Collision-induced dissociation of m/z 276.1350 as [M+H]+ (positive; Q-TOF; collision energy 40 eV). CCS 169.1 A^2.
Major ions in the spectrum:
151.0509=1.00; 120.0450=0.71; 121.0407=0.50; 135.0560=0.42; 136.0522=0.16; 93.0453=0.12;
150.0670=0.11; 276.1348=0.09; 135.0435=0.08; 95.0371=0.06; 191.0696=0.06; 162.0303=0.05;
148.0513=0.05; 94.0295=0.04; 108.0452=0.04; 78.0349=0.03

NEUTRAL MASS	275.1270
PRECURSOR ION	C14H18N3O3+
FRAGMENTS	151.0509 C7H7N2O2+, 136.0522 C6H6N3O+, 135.0560 C7H7N2O+, 121.0407 C6H5N2O+, 120.0450 C7H6NO+
FORMULA	C14H17N3O3
RDBE	8
GROUPS	methoxy, pyridine
SMILES	n1oc(CC2(COC)CC2)nc1-c1ccncc1OC
